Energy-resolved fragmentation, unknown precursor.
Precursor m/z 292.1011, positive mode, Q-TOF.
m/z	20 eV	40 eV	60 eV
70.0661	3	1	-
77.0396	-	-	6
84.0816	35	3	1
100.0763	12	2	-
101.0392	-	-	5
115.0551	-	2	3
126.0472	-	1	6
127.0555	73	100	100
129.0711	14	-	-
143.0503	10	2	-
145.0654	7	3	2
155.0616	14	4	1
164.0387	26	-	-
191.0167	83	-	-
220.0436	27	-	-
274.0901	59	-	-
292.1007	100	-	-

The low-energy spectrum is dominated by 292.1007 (C15H18NO3S+), the high-energy spectrum by 127.0555 (C10H7+).
Ion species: [M+H]+
What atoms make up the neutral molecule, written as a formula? C15H17NO3S
Inferred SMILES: O=S(=O)(c1cccc2ccccc12)N1CCCC1CO
